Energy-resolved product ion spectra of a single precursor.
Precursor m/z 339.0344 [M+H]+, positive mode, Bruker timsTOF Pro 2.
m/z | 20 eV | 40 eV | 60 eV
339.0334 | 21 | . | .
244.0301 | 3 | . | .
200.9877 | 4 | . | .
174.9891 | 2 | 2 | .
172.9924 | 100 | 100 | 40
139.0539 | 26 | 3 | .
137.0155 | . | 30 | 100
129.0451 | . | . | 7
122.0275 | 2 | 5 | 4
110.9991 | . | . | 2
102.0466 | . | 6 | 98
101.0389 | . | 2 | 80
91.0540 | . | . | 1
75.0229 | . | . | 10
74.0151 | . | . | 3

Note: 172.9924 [C8H7Cl2+] is the top peak at low CE, replaced by 137.0155 [C8H6Cl+] once the energy is high.
{"fragments": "172.9924 C8H7Cl2+, 137.0155 C8H6Cl+, 102.0466 C8H6+, 101.0389 C8H5+", "formula": "C12H16Cl2N2O3S", "smiles": "CC(C(=O)NCCNS(C)(=O)=O)c1c(Cl)cccc1Cl"}
